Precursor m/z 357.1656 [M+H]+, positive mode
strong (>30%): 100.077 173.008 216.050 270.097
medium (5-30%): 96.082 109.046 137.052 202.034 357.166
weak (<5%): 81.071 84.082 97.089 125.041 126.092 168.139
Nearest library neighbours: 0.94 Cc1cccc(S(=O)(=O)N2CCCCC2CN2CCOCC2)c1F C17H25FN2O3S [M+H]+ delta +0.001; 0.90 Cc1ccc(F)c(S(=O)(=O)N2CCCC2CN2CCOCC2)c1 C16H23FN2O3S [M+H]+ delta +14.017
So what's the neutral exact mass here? 356.1570
Neutral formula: C17H25FN2O3S
What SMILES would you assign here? Cc1cccc(F)c1S(=O)(=O)N1CCCCC1CN1CCOCC1
Which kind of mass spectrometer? Bruker timsTOF Pro 2
Collision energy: 40 eV
